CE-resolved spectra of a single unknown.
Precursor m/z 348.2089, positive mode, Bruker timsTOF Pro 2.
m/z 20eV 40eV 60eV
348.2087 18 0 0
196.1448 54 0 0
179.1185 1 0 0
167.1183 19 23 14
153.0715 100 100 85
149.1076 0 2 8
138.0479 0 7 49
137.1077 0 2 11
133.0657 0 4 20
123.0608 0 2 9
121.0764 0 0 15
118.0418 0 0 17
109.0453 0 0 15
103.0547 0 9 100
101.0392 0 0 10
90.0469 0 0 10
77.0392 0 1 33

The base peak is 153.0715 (C9H10FO+) when the collision energy is low and 103.0547 (C8H7+) when it is high.
Adduct: [M+H]+
Fragments: 196.1448 C10H18N3O+, 167.1183 C9H15N2O+, 153.0715 C9H10FO+, 137.1077 C8H13N2+, 121.0764 C7H9N2+, 109.0453 C7H6F+, 103.0547 C8H7+
Formula: C19H26FN3O2
Smiles: CCn1ccnc1C1OCCC1CNC(C)c1ccc(OC)cc1F
